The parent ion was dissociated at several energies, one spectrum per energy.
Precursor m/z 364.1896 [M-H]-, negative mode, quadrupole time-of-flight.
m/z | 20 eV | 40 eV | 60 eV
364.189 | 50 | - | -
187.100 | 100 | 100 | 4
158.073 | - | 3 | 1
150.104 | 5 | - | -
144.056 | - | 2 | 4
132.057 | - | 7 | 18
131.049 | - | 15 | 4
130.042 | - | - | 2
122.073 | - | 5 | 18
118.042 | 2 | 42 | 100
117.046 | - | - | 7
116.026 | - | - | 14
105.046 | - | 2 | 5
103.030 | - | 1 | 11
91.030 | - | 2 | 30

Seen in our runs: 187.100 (C10H11N4-) tops the low-energy scan, 118.042 (C6H4N3-) tops the high-energy scan.
FRAGMENTS	187.100 C10H11N4-; 132.057 C7H6N3-; 122.073 C6H8N3-; 118.042 C6H4N3-; 116.026 C6H2N3-; 103.030 C6H3N2-; 91.030 C5H3N2-
FORMULA	C19H23N7O
SMILES	CCn1nc(NC(=O)N2CCN(c3ccc(C#N)cn3)CC2)cc1C1CC1
